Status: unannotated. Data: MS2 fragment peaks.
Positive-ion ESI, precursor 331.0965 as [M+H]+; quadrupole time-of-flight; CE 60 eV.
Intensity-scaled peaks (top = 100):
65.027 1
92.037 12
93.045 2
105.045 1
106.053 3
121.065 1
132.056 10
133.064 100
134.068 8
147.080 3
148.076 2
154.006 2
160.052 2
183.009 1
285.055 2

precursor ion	C16H16ClN4O2+
fragments	132.056 C7H6N3+
formula	C16H15ClN4O2
rdbe	11
groups	amide; methoxy; benzene ring; pyridine; imidazole; aryl chloride
smiles	COc1ccc(Cl)cc1N(C)C(=O)c1cnc2[nH]c(C)nc2c1
